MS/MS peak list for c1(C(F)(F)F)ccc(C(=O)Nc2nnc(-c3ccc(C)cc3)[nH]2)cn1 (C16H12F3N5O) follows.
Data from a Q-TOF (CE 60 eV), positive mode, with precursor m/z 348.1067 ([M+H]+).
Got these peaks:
s above 30% of base peak: 146.0215 [C6H3F3N+]
m 5-30%: 77.0386 [C6H5+], 90.0466, 91.0544 [C7H7+], 96.0247, 103.0544, 116.0498, 117.0575, 118.0649, 126.0150 [C6H2F2N+], 130.0653, 131.0603, 174.0168 [C7H3F3NO+], 330.0966 [C16H11F3N5+]
w below 5%: 104.0492, 158.0214 [C7H3F3N+]
